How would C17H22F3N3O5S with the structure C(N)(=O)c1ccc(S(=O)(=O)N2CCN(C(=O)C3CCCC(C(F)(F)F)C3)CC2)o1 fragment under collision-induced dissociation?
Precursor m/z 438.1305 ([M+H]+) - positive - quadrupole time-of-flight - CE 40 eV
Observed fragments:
84.0681 3
85.0763 7
109.0461 3
111.0606 20
112.0399 18
123.0424 2
131.0674 100
149.0386 6
151.0736 67
243.0442 2
260.0711 25
Ion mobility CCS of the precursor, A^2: 185.3
